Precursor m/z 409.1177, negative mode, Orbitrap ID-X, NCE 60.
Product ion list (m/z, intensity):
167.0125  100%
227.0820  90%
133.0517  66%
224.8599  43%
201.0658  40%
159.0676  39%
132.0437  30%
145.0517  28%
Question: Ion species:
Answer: [M-H]-
Question: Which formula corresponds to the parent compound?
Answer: C20H19ClN6O2
Question: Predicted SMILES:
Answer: COC(=O)c1ccc2nc(C3CCN(c4ncnc5[nH]cc(Cl)c45)CC3)[nH]c2c1
